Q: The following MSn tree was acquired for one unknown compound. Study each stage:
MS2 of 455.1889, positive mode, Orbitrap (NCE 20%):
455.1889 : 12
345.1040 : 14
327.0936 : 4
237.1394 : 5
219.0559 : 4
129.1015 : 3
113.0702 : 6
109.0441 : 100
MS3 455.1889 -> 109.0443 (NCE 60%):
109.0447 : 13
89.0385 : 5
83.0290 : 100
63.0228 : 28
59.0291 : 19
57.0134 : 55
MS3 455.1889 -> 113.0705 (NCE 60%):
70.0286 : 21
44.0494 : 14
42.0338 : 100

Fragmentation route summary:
C24H25F2N4O3+ -(C17H19FN4O3)-> C7H6F+
C24H25F2N4O3+ -(C19H16F2N2O2)-> C5H9N2O+
Q: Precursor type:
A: [M+H]+
Q: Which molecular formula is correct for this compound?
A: C24H24F2N4O3
Q: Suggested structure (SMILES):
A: CC(=O)N1CCN(C(=O)c2cn(Cc3ccc(F)cc3)nc2OCc2ccc(F)cc2)CC1
